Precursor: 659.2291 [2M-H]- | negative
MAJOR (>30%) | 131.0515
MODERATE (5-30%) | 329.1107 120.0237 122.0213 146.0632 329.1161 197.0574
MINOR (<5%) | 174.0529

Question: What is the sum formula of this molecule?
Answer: C15H17F3N2O3
Question: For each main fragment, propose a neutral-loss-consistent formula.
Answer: 146.0632 C6H9FNO2-
Question: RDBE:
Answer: 7
Question: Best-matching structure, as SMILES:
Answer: COC1(C(F)(F)F)CN(C(=O)NC2CCc3c(O)cccc32)C1
Question: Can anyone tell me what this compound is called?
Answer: N-(4-hydroxy-2,3-dihydro-1H-inden-1-yl)-3-methoxy-3-(trifluoromethyl)azetidine-1-carboxamide
Question: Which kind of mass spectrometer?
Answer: Bruker timsTOF Pro 2
Question: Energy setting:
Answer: 60 eV
Question: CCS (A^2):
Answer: 228.6
